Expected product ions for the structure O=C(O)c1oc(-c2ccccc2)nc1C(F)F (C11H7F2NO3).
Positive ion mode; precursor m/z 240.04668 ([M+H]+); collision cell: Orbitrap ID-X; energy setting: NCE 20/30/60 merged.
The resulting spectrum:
240.04637 100 C11H8F2NO3+
104.04942 66
73.00839 45
190.04941 23 C10H8NO3+
164.05032 15
116.04960 13 C8H6N+
121.04511 9
95.04935 9
144.04387 9 C9H6NO+
220.04017 7 C11H7FNO3+
109.04509 6
192.04497 6 C10H7FNO2+
105.03365 5
89.03879 5
162.05449 5 C9H8NO2+
148.05620 5 C9H7FN+
91.05423 3
